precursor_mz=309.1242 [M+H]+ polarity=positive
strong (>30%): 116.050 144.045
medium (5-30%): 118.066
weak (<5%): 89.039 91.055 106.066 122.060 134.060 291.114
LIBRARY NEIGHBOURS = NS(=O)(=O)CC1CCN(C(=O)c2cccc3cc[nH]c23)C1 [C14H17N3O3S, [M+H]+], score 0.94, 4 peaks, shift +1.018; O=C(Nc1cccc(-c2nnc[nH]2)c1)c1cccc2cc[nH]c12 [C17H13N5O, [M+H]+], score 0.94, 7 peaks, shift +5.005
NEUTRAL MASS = 308.1161
FORMULA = C18H16N2O3
SMILES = O=C(O)CCc1ccc(NC(=O)c2cccc3cc[nH]c23)cc1
INSTRUMENT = Bruker timsTOF Pro 2
COLLISION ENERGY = 40 eV
CCS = 178.0
